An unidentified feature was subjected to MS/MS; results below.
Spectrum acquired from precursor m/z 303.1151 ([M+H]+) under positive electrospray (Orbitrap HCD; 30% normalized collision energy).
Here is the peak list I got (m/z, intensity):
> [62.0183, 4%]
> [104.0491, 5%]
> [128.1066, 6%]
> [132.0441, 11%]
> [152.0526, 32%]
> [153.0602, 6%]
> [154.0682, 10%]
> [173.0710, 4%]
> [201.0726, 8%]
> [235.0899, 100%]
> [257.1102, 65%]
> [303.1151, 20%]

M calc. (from [M+H]+): 303.1151 - 1.0073 = 302.1078 Da
Neutral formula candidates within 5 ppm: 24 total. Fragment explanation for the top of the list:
C9H15FN8OS +1.5 ppm, 72%
C16H18N2O2S -3.6 ppm, 100%
C7H20FN6O2PS -3.9 ppm, 98%
C16H18N2O2S explains the most fragment signal, so it is taken as the formula (-3.6 ppm, 9 rings plus double bonds).
Peak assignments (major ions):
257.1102 C15H17N2S+, loss of CH2O2
154.0682 C8H12NS+, loss of C8H7NO2
153.0602 C8H11NS+, loss of C8H8NO2
152.0526 C8H10NS+, loss of C8H9NO2
132.0441 C8H6NO+, loss of C8H13NOS
What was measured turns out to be CCc1ccc(C(C)=NNC(=O)C(O)c2ccccc2)s1, i.e. C16H18N2O2S.
Note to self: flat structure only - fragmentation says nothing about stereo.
